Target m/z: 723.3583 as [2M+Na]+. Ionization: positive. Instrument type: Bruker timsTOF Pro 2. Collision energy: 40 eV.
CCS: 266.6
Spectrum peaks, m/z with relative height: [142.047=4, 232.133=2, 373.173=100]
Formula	C18H26N2O5
Fragments	373.173 C18H26N2NaO5+; 142.047 C4H9NNaO3+
Groups	carboxylic acid, amide, alcohol, benzene ring
Smiles	CC(NC(=O)c1ccc(C(C)(C)C)cc1)C(=O)NC(C(=O)O)C(C)O
